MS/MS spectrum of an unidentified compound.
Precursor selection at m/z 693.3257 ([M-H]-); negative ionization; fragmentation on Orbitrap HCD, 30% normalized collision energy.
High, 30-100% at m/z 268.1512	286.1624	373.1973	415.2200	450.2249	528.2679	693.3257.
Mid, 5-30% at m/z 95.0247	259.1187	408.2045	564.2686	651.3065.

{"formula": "C33H43FN10O6", "smiles": "NC(=O)C(Cc1c[nH]c2ccccc12)NC(=O)CNC(=O)C(CCCN=C(N)N)NC(=O)C1CC(O)CN1C(=O)C(N)Cc1ccc(F)cc1", "name": "Nemifitide"}
